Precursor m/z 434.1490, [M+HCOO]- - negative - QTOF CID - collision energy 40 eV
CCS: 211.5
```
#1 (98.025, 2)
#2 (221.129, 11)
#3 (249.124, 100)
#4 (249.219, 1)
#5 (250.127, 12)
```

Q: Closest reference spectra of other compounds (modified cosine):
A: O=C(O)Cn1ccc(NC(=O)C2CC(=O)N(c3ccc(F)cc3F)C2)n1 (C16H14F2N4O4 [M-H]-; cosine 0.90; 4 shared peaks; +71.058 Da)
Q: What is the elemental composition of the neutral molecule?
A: C20H24ClN3O3
Q: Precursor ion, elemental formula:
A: C21H25ClN3O5-
Q: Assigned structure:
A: O=C(NC1CCN(C(=O)C2CC2)CC1)C1CC(=O)N(c2cccc(Cl)c2)C1
